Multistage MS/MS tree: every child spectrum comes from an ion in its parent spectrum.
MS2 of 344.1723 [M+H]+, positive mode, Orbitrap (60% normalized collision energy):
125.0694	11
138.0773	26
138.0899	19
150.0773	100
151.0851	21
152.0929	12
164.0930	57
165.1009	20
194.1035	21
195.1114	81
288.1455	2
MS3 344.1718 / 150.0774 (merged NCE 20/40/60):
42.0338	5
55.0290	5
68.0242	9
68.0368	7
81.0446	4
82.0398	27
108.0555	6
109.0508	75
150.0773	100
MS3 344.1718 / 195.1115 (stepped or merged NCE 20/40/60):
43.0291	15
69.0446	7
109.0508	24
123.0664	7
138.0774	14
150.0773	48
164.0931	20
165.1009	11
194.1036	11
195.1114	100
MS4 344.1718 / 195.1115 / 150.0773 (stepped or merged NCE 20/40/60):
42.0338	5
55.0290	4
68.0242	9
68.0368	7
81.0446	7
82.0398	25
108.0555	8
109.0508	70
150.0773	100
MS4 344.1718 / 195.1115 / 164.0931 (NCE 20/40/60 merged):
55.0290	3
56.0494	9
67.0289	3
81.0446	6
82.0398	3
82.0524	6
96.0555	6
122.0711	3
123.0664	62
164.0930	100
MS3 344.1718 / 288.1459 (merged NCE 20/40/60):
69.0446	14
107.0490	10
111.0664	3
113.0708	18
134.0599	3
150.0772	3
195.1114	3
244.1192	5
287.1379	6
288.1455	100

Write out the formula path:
C17H22N5O3+, minus C11H14O3 gives C6H8N5+
C17H22N5O3+, minus C9H9O2 gives C8H13N5O+, minus C2H5O gives C6H8N5+
C17H22N5O3+, minus C9H9O2 gives C8H13N5O+, minus CH3O gives C7H10N5+
C17H22N5O3+, minus C3H4O gives C14H18N5O2+
Question: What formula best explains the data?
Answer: C17H21N5O3
Question: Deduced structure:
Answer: c1cc(C(=O)CC)ccc1OCc1nc(N)nc(N2CCOCC2)n1
